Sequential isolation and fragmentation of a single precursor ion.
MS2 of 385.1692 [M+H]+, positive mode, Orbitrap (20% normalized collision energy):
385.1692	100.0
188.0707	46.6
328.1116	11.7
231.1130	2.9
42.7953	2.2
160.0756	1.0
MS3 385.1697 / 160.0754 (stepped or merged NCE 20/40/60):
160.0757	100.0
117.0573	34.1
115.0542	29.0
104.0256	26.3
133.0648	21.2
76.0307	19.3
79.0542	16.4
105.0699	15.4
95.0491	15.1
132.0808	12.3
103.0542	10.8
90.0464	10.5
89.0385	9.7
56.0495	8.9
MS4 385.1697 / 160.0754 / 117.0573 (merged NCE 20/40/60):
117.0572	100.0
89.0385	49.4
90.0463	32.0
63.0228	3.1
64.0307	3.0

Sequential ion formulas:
C20H25N4O2S+, minus C10H15N3OS gives C10H10NO+, minus C2H3O gives C8H7N+
- What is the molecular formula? C20H24N4O2S
- Canonical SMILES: CC1CN(C(=O)c2ccc(C(=O)NC3CC3)cc2)CCN1c1nc(C)cs1
